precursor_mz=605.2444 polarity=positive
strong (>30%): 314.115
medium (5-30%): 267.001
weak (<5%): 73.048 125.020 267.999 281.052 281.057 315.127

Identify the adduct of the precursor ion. [2M+Na]+
Candidate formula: C16H18FNO3
Propose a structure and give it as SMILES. CC(NC(=O)C1CC(C)(O)C1)c1cc2cc(F)ccc2o1
Instrument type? Bruker timsTOF Pro 2
Energy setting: 60 eV
Collision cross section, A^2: 234.8
